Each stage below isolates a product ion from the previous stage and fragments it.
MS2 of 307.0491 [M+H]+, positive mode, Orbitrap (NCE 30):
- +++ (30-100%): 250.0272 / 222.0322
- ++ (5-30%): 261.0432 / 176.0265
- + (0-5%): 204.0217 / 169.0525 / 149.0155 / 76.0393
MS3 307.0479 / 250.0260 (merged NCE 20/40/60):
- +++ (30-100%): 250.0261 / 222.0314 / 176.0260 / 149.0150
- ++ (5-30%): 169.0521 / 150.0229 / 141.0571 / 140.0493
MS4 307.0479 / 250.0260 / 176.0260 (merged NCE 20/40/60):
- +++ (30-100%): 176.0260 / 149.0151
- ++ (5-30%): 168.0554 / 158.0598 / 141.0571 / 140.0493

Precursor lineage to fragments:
C14H12ClN2O4+, minus C2H3NO gives C12H9ClNO3+, minus C2H2O3 gives C10H7ClN+
{"formula": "C14H11ClN2O4", "smiles": "O=C(O)CNC(=O)c1ncc(-c2cccc(Cl)c2)cc1O", "name": "Vadadustat"}
